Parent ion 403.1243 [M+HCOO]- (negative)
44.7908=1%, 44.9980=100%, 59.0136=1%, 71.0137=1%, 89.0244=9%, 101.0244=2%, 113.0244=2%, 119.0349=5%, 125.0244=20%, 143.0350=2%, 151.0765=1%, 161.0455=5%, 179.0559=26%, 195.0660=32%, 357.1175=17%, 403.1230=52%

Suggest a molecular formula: C16H22O9
Main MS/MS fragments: 357.1175 C16H21O9-; 195.0660 C10H11O4-; 179.0559 C6H11O6-; 161.0455 C6H9O5-; 125.0244 C6H5O3-; 119.0349 C4H7O4-; 89.0244 C3H5O3-; 44.9980 CHO2-
Diagnostic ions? 113.0244 = hexuronic-acid or hexose ring fragment
Sum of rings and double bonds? 6
Molecule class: Carbohydrates and carbohydrate conjugates
Metabolite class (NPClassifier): Terpenoids / Monoterpenoids / Secoiridoid monoterpenoids
What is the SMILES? C=CC1C(OC2OC(CO)C(O)C(O)C2O)OC=C2C(=O)OCCC21
Molecule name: Sweroside
Source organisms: Swertia japonica, Lonicera japonica and 74 more
Which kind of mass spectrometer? Orbitrap ID-X
Which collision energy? 15% (normalized)
